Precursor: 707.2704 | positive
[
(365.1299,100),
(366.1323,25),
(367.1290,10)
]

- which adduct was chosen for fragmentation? [2M+Na]+
- So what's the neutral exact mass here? 342.1402
- Candidate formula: C19H22N2O2S
- How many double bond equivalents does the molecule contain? 10
- Instrument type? Bruker timsTOF Pro 2
- Collision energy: 20 eV
- CCS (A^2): 253.2
